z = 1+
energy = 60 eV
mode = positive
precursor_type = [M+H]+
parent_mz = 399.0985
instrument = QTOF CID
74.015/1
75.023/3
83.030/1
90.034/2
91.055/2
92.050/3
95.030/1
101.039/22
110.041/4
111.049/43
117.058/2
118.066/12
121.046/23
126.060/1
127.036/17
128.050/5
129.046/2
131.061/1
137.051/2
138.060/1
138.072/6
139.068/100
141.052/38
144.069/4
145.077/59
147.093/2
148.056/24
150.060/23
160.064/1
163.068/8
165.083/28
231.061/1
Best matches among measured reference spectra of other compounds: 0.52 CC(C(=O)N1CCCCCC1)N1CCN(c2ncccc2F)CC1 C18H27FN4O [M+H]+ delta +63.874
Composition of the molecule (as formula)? C18H17F3N2O3S
Which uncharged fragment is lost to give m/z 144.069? C9H10F3O3S
Proposed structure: O=C(CCc1c(F)cccc1F)Nc1cc(N2CCCS2(=O)=O)ccc1F
